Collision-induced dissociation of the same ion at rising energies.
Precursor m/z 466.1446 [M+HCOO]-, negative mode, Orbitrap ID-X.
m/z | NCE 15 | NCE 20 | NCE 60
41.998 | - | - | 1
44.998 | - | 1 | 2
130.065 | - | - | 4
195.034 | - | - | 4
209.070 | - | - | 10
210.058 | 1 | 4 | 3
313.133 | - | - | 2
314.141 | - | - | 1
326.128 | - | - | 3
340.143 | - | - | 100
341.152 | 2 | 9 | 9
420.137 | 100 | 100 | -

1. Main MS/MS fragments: 420.137 C23H22N3O3S-
2. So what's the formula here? C23H23N3O3S
3. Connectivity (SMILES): CS(=O)(=O)N1CCCc2cc(C(=O)Nc3ccc(Cc4ccncc4)cc3)ccc21
